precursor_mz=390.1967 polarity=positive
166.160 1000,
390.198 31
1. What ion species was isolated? [M+H]+
2. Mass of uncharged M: 389.1885
3. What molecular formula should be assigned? C19H27N5O2S
4. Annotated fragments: 166.160 C11H20N+
5. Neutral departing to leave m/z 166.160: C8H8N4O2S
6. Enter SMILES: CS(=O)(=O)c1ccc(-n2nnnc2CN2CCCC3(CCCCC3)C2)cc1
7. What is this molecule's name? 2-{[1-(4-methanesulfonylphenyl)-1H-1,2,3,4-tetrazol-5-yl]methyl}-2-azaspiro[5.5]undecane
8. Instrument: Bruker timsTOF Pro 2
9. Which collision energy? 20 eV
10. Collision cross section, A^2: 204.8
